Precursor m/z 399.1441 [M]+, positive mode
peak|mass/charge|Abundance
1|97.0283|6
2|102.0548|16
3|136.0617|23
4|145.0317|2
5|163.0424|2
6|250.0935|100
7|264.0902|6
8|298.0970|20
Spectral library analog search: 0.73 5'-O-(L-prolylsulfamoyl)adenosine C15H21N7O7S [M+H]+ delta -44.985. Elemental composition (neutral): C15H23N6O5S+. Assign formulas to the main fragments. 298.0970 C11H16N5O3S+; 264.0902 C10H18NO5S+; 250.0935 C10H12N5O3+; 136.0617 C5H6N5+; 102.0548 C4H8NO2+; 97.0283 C5H5O2+. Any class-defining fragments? 136.0617 = protonated adenine. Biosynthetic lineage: Carbohydrates; Nucleosides; Purine nucleos(t)ides. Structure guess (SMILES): n1cn(C2OC(C[S+](C)CCC(N)C(=O)O)C(O)C2O)c2ncnc(N)c12. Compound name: S-adenosyl-L-methionine. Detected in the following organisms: Homo sapiens, Arabidopsis thaliana. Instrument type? Orbitrap ID-X. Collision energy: NCE 20%.
